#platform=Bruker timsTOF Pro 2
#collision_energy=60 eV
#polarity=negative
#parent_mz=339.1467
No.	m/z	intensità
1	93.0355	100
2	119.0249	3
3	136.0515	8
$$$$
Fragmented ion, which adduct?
[M-H]-
Which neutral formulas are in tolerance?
C18H20N4O3 (+1.3 ppm), C12H26Cl2N6O (-1.6 ppm), C14H28O7S (-4.7 ppm), C17H24O7 (+5.2 ppm); 51 CHNOPSFCl formulas within 10 ppm
Proposed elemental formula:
C18H20N4O3
Give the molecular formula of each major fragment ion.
136.0515 C6H6N3O-, 93.0355 C6H5O-
What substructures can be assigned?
amide, urea, benzene ring, pyridine, piperidine
Propose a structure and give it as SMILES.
NC(=O)c1ccc(NC(=O)N2CCC(Oc3ccccc3)CC2)cn1
